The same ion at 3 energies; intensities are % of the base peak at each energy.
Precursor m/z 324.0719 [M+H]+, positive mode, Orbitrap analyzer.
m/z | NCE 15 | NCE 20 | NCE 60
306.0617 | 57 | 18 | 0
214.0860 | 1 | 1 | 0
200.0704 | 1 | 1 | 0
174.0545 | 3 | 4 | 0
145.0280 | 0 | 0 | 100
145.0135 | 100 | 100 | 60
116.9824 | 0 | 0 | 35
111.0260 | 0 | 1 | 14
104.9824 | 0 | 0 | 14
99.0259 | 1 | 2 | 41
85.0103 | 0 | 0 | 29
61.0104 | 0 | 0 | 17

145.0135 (C6H9S2+) is most intense at low collision energy but is overtaken by 145.0280 (C9H5O2+) at high collision energy.
{"fragments": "306.0617 C15H16NO2S2+, 145.0280 C9H5O2+, 145.0135 C6H9S2+, 116.9824 C4H5S2+, 111.0260 C6H7S+, 104.9824 C3H5S2+, 99.0259 C5H7S+, 85.0103 C4H5S+", "formula": "C15H17NO3S2", "smiles": "O=C(NCC1(O)CSCCSC1)c1cc2ccccc2o1"}
